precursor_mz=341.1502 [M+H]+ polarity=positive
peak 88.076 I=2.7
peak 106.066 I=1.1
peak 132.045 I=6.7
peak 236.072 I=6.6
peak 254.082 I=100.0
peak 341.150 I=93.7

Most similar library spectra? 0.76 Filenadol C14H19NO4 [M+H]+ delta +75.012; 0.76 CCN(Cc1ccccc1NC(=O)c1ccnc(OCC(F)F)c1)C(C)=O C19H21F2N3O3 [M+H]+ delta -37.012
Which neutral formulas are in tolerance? C10H22FN6O4P (+1.5 ppm), C19H20N2O4 (+1.8 ppm), C11H21F5N2O4 (+2.3 ppm), C17H25O5P (-3.0 ppm), C11H25ClN6O2S (-5.6 ppm); 60 CHNOPSFCl formulas within 10 ppm
Based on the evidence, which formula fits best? C19H20N2O4
Can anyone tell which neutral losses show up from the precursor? C4H9NO (morpholine) to 254.082
Assigned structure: O=C(O)c1cccc(C(=O)Nc2ccccc2CN2CCOCC2)c1
Which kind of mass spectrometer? Bruker timsTOF Pro 2
Collision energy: 20 eV
CCS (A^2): 182.5
